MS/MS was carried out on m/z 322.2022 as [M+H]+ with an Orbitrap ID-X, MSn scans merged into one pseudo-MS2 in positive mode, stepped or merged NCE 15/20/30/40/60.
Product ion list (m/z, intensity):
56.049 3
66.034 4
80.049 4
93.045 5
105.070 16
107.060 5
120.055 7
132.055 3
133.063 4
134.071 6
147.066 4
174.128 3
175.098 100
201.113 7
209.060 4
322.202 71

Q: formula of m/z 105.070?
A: C8H9+
Q: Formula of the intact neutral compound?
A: C19H23N5
Q: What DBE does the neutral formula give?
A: 11
Q: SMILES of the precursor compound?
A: Cc1cc2c(N3CCN(CCc4ccccc4)CC3)nccn2n1
